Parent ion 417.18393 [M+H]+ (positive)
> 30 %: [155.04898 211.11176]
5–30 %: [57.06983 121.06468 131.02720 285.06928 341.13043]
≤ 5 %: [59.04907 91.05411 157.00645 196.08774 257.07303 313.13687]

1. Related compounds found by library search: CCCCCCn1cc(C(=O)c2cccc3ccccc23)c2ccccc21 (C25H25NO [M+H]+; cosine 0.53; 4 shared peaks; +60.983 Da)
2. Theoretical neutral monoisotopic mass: 416.1770
3. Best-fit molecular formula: C22H28N2O4S
4. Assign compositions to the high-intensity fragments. 211.11176 C15H15O+, 131.02720 C4H7N2OS+, 57.06983 C4H9+
5. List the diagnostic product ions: 91.05411 = benzyl/tropylium, 57.06983 = butyl cation
6. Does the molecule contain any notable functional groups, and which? ester; lactam; methoxy; thioether; benzene ring
7. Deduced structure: COCCOC(=O)C1=C(C)N=C2SC(C)C(=O)N2C1c1ccc(C(C)(C)C)cc1
8. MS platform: Orbitrap ID-X
9. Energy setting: 45% (normalized)
